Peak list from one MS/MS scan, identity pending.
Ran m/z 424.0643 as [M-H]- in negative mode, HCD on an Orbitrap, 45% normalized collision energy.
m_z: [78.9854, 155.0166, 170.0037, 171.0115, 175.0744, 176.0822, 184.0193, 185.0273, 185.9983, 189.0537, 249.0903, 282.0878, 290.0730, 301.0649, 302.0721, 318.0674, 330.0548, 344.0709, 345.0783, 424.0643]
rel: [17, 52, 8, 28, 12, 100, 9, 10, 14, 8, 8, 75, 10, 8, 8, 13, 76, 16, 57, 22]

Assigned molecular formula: C17H19N3O6S2
In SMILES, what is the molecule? COc1ccc(S(C)(=O)=O)cc1S(=O)(=O)Nc1ccc2c(c1)CN(C)C(=O)N2
